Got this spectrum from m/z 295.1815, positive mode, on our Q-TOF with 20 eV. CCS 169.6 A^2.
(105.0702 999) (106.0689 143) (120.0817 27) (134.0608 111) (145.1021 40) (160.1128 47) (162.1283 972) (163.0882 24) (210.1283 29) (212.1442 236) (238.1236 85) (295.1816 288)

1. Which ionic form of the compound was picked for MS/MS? [M+H]+
2. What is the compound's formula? C19H22N2O
3. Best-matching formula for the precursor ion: C19H23N2O+
4. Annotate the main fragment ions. 162.1283 C11H16N+, 134.0608 C8H8NO+, 105.0702 C8H9+
5. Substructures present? amide; benzene ring
6. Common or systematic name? N,3-dicyclopropyl-N-[(2-methylphenyl)methyl]-1H-pyrrole-2-carboxamide
7. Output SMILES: Cc1ccccc1CN(C(=O)c1[nH]ccc1C1CC1)C1CC1
